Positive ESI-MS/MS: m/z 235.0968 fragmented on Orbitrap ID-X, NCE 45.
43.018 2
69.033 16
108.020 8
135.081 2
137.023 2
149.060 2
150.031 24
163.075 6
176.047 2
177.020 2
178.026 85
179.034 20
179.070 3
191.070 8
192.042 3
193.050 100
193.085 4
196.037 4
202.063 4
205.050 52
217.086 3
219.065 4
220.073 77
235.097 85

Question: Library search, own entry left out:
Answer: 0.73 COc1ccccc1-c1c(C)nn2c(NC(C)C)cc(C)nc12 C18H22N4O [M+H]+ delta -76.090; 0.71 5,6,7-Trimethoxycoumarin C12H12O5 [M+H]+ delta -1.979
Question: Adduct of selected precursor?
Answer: [M+H]+
Question: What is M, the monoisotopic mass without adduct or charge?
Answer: 234.0892
Question: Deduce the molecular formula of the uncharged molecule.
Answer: C13H14O4
Question: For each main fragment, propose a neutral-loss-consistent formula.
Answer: 220.073 C12H12O4+; 205.050 C11H9O4+; 193.050 C10H9O4+; 178.026 C9H6O4+; 150.031 C8H6O3+
Question: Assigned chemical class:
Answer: 1-benzopyrans
Question: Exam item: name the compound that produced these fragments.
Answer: Antibiotic LL-D253gamma
Question: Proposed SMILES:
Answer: COc1cc2c(c3c1C(=O)CC(C)O3)CCO2
